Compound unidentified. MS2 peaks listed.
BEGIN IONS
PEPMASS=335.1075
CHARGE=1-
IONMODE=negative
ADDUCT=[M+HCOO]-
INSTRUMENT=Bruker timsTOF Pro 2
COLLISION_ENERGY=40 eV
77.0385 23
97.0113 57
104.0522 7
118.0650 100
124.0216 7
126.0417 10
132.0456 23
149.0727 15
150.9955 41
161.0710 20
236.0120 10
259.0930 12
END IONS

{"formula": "C15H18N2O2S", "smiles": "c1(C(CO)NC(=O)NCc2sccc2C)ccccc1"}
